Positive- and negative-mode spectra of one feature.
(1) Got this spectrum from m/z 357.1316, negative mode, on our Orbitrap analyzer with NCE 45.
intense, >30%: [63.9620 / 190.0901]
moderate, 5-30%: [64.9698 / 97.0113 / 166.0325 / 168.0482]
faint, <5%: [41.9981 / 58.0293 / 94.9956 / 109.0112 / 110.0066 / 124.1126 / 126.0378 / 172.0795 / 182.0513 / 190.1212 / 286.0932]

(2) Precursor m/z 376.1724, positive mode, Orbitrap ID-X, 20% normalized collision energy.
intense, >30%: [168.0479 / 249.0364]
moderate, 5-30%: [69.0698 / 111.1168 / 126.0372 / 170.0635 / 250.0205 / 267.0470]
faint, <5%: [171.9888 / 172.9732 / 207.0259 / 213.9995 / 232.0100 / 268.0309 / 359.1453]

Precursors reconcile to 358.1389 from 357.1316 as [M-H]-; 358.1386 from 376.1724 as [M+NH4]+.
Question: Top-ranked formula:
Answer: C16H26N2O3S2
Question: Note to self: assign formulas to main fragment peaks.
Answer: from the [M-H]- precursor, 190.0901 C8H16NO2S-; 168.0482 C8H10NOS-; 97.0113 C5H5S-; 64.9698 HO2S-; 63.9620 O2S-
Question: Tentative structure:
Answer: CC(=O)NCCc1ccc(S(=O)(=O)NC2CCCCCCC2)s1
